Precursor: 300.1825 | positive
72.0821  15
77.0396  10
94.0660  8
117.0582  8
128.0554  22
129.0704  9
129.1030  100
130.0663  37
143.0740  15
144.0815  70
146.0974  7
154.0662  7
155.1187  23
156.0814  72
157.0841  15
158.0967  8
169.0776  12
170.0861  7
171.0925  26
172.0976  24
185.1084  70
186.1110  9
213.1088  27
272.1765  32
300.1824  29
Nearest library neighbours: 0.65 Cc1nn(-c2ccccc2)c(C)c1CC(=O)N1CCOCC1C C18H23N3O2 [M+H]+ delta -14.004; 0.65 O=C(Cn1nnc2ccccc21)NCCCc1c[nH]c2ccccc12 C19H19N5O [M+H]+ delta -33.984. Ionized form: [M+H]+. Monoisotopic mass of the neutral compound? 299.1746. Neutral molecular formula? C16H21N5O. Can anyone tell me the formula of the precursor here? C16H22N5O+. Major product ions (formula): 171.0925 C11H11N2+; 169.0776 C11H9N2+; 155.1187 C8H15N2O+; 129.1030 C6H13N2O+; 72.0821 C4H10N+. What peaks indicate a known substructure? 77.0396 = phenyl. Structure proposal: c1ccccc1-n1nnc2c1CCN(CC(=O)NC(C)C)C2. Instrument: Bruker timsTOF Pro 2. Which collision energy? 20/40/60 eV combined. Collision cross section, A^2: 180.5.
